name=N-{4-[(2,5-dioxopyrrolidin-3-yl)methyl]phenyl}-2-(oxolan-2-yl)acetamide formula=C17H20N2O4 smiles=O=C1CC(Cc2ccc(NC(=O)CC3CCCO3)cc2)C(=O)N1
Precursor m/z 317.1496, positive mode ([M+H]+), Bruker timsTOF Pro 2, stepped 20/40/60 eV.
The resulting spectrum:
x=71.050 y=100 "C4H7O+", x=106.066 y=95 "C7H8N+", x=113.060 y=33 "C6H9O2+", x=130.066 y=5 "C9H8N+", x=132.045 y=17 "C8H6NO+", x=158.060 y=7 "C10H8NO+", x=205.097 y=81 "C11H13N2O2+", x=299.139 y=6 "C17H19N2O3+", x=317.150 y=48 "C17H21N2O4+"
CCS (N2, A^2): 174.6
